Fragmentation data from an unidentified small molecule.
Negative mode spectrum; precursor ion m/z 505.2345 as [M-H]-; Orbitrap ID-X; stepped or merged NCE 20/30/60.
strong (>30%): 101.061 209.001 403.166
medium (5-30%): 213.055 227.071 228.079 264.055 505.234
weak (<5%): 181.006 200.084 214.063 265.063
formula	C28H39ClO6
class	Organooxygen compounds / Carbonyl compounds
name	Cylindrol A4
smiles	Oc1c(Cl)c(C)c(C=O)c(O)c1CC=C(C)C(CC1(C)C(C)CCC(=O)C1C)OC(=O)CC(C)C
reported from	Thelonectria lucida
